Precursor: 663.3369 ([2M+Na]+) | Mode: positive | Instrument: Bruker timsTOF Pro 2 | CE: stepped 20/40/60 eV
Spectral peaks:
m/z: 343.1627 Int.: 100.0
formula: C17H24N2O4
fragments: 343.1627 C17H24N2NaO4+
